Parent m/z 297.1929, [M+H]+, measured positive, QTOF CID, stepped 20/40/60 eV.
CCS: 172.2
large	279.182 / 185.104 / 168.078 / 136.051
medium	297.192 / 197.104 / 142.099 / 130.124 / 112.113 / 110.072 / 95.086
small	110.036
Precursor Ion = C14H25N4O3+
Formula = C14H24N4O3
Smiles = COCCn1ccc(NC(=O)NCC2CCCCC2O)n1
